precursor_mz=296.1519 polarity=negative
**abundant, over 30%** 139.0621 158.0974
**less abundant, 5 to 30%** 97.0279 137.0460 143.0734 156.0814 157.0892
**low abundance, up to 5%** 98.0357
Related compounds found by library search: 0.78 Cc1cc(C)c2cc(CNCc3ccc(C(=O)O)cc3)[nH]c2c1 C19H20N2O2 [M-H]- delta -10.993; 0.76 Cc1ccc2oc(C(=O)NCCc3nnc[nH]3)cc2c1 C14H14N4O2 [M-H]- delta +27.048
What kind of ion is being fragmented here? [M-H]-
Formula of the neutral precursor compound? C16H19N5O
Fragment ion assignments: 158.0974 C11H12N-, 157.0892 C11H11N-, 139.0621 C5H7N4O-
In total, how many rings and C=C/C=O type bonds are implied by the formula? 10
Propose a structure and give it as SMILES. N1(Cc2cc3c(C)c(C)ccc3[nH]2)CCn2c(n[nH]c2=O)C1
Instrument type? Bruker timsTOF Pro 2
Which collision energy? 40 eV
Collision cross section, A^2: 176.4
